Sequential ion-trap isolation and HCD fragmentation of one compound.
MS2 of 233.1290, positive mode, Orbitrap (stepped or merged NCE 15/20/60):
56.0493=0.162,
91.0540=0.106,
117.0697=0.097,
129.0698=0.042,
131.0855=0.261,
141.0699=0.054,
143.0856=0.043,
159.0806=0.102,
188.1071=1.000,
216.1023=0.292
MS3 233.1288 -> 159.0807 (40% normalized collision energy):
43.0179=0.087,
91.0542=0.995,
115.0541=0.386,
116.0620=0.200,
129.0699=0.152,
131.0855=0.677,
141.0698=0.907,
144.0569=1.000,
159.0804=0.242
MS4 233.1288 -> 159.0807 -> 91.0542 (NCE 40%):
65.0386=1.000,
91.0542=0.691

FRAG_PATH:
C13H17N2O2+ -(C2H6N2O)-> C11H11O+ -(C4H4O)-> C7H7+
adduct: [M+H]+
formula: C13H16N2O2
smiles: CC1C(c2ccccc2)CC(=O)N1CC(N)=O
name: E1R
